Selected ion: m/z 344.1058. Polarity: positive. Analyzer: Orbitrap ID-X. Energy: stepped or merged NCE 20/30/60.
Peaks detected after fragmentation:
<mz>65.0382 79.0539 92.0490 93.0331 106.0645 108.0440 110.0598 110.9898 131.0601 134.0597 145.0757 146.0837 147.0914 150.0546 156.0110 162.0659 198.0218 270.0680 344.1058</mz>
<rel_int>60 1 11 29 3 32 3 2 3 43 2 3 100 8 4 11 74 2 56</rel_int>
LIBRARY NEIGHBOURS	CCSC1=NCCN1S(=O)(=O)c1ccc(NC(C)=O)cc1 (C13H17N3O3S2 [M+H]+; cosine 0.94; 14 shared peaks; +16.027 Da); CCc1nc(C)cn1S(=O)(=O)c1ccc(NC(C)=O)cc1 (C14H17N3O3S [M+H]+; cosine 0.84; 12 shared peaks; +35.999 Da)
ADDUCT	[M+H]+
CANDIDATE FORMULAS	C15H19FNO5P (+0.1 ppm), C12H24Cl2N3O2P (+0.6 ppm), C9H18F5N3O3S (-1.1 ppm), C17H17N3O3S (-1.6 ppm), C14H18FN3O4S (-4.9 ppm); 41 CHNOPSFCl formulas within 5 ppm
FORMULA	C17H17N3O3S
FRAGMENTS	198.0218 C8H8NO3S+, 156.0110 C6H6NO2S+, 147.0914 C9H11N2+, 134.0597 C8H8NO+, 92.0490 C6H6N+
SMILES	CC(=O)Nc1ccc(S(=O)(=O)n2cnc3cc(C)c(C)cc32)cc1
